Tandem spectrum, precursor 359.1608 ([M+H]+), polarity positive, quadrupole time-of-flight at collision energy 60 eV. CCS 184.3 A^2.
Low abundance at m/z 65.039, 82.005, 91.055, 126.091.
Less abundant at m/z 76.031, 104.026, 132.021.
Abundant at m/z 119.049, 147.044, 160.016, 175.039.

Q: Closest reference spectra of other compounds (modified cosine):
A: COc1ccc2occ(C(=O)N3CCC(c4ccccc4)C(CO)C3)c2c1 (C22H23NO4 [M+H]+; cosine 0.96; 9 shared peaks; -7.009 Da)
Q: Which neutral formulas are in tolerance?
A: C19H22N2O5 (+1.8 ppm), C13H23N6O4P (+4.7 ppm), C12H19FN8O4 (+6.1 ppm), C15H23F5N2S (+9.2 ppm); 76 CHNOPSFCl formulas within 10 ppm
Q: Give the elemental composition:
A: C19H22N2O5
Q: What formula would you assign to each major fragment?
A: 175.039 C10H7O3+; 147.044 C9H7O2+; 119.049 C8H7O+
Q: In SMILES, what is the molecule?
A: CNC(=O)C12CCOCC1CN(C(=O)c1coc3ccc(OC)cc13)C2
